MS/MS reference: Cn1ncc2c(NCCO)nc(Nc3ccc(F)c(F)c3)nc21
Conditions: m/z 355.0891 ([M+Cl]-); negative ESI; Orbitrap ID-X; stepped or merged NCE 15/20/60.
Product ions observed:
over 30% | 153.0256 319.1111
up to 5% | 128.0306
